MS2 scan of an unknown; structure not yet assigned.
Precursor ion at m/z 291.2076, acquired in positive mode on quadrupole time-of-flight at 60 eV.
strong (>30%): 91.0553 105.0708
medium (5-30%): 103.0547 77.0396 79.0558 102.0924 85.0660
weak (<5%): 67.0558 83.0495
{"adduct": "[M+H]+", "precursor_ion": "C17H27N2O2+", "diagnostic_ions": "77.0396 = phenyl", "formula": "C17H26N2O2", "rdbe": "6", "groups": "urea, benzene ring", "smiles": "C1(CNC(=O)NC(C)C(C)(C)c2ccccc2)CCOC1"}
